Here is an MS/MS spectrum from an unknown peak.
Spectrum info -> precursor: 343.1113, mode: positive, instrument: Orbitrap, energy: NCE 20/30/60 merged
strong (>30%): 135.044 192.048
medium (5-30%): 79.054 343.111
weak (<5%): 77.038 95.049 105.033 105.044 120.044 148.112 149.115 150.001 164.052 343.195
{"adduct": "[M+H]+", "diagnostic_ions": "135.044 = methylenedioxybenzyl or methoxybenzoyl", "formula": "C18H18N2O3S", "rdbe": "11", "smiles": "CC(C)n1cc2cc(C(=O)NCc3ccc4c(c3)OCO4)sc2c1", "name": "N-[(2H-1,3-BENZODIOXOL-5-YL)METHYL]-5-(PROPAN-2-YL)-5H-THIENO[2,3-C]PYRROLE-2-CARBOXAMIDE"}
